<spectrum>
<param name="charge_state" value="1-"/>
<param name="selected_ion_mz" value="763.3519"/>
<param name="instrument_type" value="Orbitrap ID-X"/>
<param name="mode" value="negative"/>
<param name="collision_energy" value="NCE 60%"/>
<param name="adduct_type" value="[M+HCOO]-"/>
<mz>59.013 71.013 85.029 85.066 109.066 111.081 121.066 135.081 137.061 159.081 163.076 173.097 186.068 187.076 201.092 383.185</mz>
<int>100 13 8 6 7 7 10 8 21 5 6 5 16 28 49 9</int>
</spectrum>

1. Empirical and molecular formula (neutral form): C38H54O13
2. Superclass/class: Lipids and lipid-like molecules > Steroids and steroid derivatives > Steroidal glycosides
3. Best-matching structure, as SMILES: CC(=O)OC(C)(C)C=CC(=O)C(C)(O)C1C(O)CC2(C)C3CC=C4C(C=C(OC5OC(CO)C(O)C(O)C5O)C(=O)C4(C)C)C3(C)C(=O)CC12C
